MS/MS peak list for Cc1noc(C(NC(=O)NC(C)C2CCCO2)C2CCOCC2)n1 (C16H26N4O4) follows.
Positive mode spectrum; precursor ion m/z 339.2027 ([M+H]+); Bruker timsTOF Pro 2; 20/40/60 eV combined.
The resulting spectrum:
114.0920,100; 198.1244,71; 97.0660,55; 116.1080,20; 99.0815,13; 339.2031,13; 79.0552,4; 96.0814,3; 84.0816,2; 142.0870,2
Collision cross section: 180.7
